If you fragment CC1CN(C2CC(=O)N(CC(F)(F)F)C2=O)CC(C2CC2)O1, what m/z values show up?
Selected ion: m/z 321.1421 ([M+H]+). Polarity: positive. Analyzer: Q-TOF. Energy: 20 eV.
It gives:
- 96.081 = 4
- 123.105 = 3
- 141.115 = 3
- 237.086 = 100
- 263.100 = 7
- 265.080 = 16
- 267.096 = 4
- 279.096 = 2
- 303.132 = 9
- 321.143 = 79
